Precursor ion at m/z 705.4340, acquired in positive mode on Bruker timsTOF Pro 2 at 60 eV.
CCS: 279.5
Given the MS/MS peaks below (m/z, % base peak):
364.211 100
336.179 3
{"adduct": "[2M+Na]+", "formula": "C19H27N5O", "fragments": "364.211 C19H27N5NaO+", "smiles": "CCC1(NC(=O)Cc2c(C)nn(-c3nc(C)cc(C)n3)c2C)CCC1"}
